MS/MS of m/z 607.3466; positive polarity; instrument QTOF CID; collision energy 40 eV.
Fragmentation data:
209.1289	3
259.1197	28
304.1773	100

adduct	[2M+H]+
neutral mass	303.1695
formula	C15H21N5O2
rdbe	8
smiles	Cc1cocc1C(=O)N1Cc2nnc(C)n2CC1CN(C)C
